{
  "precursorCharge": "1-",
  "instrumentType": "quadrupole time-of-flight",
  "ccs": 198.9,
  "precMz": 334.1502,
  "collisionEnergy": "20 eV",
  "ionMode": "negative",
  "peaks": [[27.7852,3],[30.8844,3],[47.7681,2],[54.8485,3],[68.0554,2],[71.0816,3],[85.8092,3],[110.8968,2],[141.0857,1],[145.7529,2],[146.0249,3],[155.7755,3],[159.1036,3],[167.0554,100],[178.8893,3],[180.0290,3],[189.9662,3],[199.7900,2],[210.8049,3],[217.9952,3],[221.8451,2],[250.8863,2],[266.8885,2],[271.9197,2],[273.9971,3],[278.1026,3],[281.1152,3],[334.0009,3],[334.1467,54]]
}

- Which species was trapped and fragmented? [M-H]-
- Elemental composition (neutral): C13H20F3N5O2
- Structure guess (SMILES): COCc1nnc(CNC(=O)N2CCCC(C(F)(F)F)C2C)[nH]1
